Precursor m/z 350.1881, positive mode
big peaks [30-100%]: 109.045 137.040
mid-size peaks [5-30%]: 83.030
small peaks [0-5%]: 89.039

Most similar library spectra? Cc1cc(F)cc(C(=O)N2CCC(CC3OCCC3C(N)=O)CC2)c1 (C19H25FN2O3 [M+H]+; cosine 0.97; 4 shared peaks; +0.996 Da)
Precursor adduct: [M+H]+
Formula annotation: C18H24FN3O3
Fragment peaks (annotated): 137.040 C8H6FO+; 109.045 C7H6F+
Structure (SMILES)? N(CC1CCCO1)C(=O)N1CCN(C(=O)c2ccc(C)c(F)c2)CC1
Instrument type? Bruker timsTOF Pro 2
CE: 60 eV
CCS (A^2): 183.7
